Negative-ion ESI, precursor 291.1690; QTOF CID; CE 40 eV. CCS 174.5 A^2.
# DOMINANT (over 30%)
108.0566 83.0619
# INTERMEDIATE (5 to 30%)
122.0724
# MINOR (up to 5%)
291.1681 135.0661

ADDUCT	[M-H]-
NEUTRAL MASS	292.1760
PRECURSOR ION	C12H19N8O-
FRAGMENTS	135.0661 C6H7N4-, 122.0724 C6H8N3-, 108.0566 C5H6N3-
FORMULA	C12H20N8O
RDBE	7
GROUPS	tertiary amine, morpholine
SMILES	CCCn1nnnc1CN1CCOC(c2nc(C)n[nH]2)C1
